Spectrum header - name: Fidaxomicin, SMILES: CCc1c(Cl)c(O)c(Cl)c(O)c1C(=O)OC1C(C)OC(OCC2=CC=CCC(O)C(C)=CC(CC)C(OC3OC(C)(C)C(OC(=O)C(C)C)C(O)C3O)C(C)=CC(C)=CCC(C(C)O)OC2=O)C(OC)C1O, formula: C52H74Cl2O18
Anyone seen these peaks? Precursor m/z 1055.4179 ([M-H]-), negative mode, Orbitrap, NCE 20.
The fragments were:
230.9610 [1.00][C9H5Cl2O3-] 248.9715 [0.42][C9H7Cl2O4-] 409.0444 [0.18]
